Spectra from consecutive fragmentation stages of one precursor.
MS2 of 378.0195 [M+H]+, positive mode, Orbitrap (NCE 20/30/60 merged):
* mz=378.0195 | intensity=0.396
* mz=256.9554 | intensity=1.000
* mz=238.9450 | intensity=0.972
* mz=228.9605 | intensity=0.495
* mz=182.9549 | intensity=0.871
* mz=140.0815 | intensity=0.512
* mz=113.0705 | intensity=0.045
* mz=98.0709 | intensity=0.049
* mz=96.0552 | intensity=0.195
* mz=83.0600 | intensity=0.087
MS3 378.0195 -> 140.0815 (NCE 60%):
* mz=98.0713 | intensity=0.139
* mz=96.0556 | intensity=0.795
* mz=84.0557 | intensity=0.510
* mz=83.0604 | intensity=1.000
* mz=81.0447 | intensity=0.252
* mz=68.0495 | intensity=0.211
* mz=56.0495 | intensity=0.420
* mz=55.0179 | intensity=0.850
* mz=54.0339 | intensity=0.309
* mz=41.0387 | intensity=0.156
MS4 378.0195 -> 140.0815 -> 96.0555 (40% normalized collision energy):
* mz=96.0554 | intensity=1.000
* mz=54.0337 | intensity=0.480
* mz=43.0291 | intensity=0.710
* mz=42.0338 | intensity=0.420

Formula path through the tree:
C14H13BrN5O3+ -(C8H3BrN2O2)-> C6H10N3O+ -(C2H4O)-> C4H6N3+
Molecular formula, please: C14H12BrN5O3
Structure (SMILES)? O=C1CCC(c2noc(-c3cc(Br)cc4[nH]c(=O)[nH]c34)n2)CN1
